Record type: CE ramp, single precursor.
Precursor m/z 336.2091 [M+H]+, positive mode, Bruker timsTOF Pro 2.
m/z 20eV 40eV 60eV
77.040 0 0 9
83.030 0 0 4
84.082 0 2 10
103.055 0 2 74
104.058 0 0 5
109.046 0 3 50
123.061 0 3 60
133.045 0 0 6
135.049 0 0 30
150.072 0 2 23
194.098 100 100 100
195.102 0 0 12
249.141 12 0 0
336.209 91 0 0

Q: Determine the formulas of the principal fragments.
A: 249.141 C14H18FN2O+; 194.098 C11H13FNO+; 150.072 C9H9FN+; 135.049 C8H6FN+; 109.046 C7H6F+
Q: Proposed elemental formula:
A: C18H26FN3O2
Q: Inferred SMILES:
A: CNC1CCCN(C(=O)C(c2cccc(F)c2)N2CCOCC2)C1
